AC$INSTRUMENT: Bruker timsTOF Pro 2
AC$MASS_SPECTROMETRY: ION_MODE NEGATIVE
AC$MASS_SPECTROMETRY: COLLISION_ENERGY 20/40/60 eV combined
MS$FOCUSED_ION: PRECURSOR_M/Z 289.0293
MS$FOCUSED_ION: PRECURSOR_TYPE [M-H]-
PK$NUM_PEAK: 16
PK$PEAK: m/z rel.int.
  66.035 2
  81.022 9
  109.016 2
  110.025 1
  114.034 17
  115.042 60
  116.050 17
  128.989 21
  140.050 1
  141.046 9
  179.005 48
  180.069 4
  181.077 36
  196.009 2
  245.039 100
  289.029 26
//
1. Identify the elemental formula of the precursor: C13H9N2O4S-
2. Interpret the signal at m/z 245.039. C12H9N2O2S-
3. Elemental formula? C13H10N2O4S
4. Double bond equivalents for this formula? 10
5. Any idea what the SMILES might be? C#Cc1cccc(NS(=O)(=O)c2c[nH]c(C(=O)O)c2)c1
